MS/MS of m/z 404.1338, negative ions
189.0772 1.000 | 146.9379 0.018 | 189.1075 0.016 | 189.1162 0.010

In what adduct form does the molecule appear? [M-H]-. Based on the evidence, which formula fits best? C19H18F3N5O2. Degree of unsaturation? 12. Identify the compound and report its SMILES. Cc1cc(C)n(-c2ccc(=O)n(CCNC(=O)c3cccc(C(F)(F)F)c3)n2)n1. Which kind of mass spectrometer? Orbitrap ID-X. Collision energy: NCE 30%.
